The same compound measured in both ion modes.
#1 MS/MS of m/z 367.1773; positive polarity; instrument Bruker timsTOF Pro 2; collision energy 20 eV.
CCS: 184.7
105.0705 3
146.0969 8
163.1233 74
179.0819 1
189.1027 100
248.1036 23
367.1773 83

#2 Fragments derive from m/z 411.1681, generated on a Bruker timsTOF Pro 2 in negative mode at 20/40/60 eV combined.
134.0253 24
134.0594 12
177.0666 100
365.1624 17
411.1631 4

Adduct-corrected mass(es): 366.1700 from 367.1773 as [M+H]+, 366.1699 from 411.1681 as [M+HCOO]-.
State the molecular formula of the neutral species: C20H22N4O3
Give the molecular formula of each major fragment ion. from the [M+H]+ precursor, 248.1036 C12H14N3O3+; 189.1027 C11H13N2O+; 163.1233 C10H15N2+; 146.0969 C10H12N+; 105.0705 C8H9+
Proposed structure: O=C(NCCN1Cc2ccccc2C1)NCCn1c(=O)oc2ccccc21
